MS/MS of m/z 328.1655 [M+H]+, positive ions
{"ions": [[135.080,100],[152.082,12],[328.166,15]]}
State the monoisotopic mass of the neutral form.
327.1583
Which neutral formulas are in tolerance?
C18H21N3O3 (-0.2 ppm), C9H23FN7O3P (-0.5 ppm), C10H23ClFN7O2 (-1.1 ppm), C12H27Cl2N5O (-3.2 ppm); 17 CHNOPSFCl formulas within 5 ppm
Composition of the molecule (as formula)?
C18H21N3O3
Any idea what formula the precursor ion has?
C18H22N3O3+
Canonical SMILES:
CCCc1nc(-c2noc(CC(C)c3ccccc3OC)n2)co1
MS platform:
Orbitrap ID-X
Which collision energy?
NCE 20%
